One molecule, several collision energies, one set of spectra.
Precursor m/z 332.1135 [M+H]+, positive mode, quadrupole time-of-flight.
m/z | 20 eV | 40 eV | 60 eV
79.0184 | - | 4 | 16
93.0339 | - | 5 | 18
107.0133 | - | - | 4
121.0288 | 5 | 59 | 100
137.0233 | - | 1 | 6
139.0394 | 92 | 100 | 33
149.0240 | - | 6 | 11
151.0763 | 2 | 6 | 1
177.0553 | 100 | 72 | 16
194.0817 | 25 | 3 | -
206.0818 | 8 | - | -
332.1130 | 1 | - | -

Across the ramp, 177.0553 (C10H9O3+) is the base peak at the low end and 121.0288 (C7H5O2+) at the high end.
Which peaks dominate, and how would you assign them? 194.0817 C10H12NO3+; 177.0553 C10H9O3+; 149.0240 C8H5O3+; 139.0394 C7H7O3+; 121.0288 C7H5O2+; 93.0339 C6H5O+; 79.0184 C5H3O+. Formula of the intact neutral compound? C17H17NO6. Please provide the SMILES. Cc1oc(CNC(=O)c2ccc3c(c2)OCCCO3)cc1C(=O)O.
